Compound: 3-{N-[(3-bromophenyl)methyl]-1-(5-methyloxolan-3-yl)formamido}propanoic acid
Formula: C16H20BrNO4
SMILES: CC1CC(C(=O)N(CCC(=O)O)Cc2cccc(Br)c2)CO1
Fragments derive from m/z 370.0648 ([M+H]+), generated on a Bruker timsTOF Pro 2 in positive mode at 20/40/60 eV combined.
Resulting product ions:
83.0497 7 C5H7O+
90.0468 9 C7H6+
168.9650 100 C7H6Br+
197.9916 21 C8H9BrN+
258.0128 45 C10H13BrNO2+
352.0551 10 C16H19BrNO3+
370.0652 19 C16H21BrNO4+
Collision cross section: 175.1
